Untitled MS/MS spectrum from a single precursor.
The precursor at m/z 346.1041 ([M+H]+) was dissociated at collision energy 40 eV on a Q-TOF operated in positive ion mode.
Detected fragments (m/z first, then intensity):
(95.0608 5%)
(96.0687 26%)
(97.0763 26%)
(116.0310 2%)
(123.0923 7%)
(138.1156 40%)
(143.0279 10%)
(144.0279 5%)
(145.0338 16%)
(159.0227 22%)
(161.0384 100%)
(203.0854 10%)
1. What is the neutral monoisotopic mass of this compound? 345.0959
2. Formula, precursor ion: C14H18F2N3O3S+
3. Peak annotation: 203.0854 C8H15N2O2S+; 143.0279 C5H7N2OS+; 138.1156 C8H14N2+; 97.0763 C5H9N2+; 96.0687 C5H8N2+
4. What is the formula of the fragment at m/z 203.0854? C8H15N2O2S+
5. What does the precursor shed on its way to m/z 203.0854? C6H3F2NO
6. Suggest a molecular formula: C14H17F2N3O3S
7. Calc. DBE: 7
8. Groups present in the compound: phenol, aniline nitrogen, sulfonamide, benzene ring, pyrazole, aryl fluoride
9. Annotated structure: Cc1nn(C(C)C)c(C)c1S(=O)(=O)Nc1c(O)cc(F)cc1F
10. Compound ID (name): N-(2,4-difluoro-6-hydroxyphenyl)-3,5-dimethyl-1-(propan-2-yl)-1H-pyrazole-4-sulfonamide
